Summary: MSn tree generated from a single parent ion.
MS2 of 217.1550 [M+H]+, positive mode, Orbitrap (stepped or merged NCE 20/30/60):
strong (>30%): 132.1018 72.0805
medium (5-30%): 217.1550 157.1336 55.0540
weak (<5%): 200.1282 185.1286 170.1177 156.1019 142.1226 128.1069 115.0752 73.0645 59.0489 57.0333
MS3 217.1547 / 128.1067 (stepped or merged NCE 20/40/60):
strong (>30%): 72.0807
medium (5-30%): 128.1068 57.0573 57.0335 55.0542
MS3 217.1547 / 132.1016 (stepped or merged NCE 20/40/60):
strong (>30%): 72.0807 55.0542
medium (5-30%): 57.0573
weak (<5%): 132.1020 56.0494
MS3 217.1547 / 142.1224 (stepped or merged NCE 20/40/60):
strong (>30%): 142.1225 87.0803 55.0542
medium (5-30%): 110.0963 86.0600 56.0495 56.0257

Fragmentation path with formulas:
C10H21N2O3+, minus C3H7NO2 gives C7H14NO+
C10H21N2O3+, minus C4H7NO gives C6H14NO2+
C10H21N2O3+, minus C2H5NO2 gives C8H16NO+
FORMULA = C10H20N2O3
SMILES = COC(=O)C(NC(=O)C(C)CN)C(C)C
